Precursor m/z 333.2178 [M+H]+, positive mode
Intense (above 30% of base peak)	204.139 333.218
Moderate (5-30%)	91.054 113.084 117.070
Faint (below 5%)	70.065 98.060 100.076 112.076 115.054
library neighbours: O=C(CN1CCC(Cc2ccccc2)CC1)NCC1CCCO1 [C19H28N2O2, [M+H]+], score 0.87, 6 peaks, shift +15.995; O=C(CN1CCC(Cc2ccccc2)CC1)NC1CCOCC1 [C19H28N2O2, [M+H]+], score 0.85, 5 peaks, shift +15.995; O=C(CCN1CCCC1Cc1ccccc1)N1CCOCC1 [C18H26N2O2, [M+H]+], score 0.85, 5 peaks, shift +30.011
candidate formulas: C19H28N2O3 (+1.6 ppm), C12H25FN8O2 (+6.2 ppm), C19H31ClF2 (+6.9 ppm); 18 CHNOPSFCl formulas within 10 ppm
formula: C19H28N2O3
diagnostic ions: 91.054 = benzyl/tropylium
smiles: C1(Cc2ccccc2)CN(C(C)C(=O)NCC2CCCO2)CCO1
instrument: Bruker timsTOF Pro 2
collision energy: 20/40/60 eV combined
ccs: 185.9
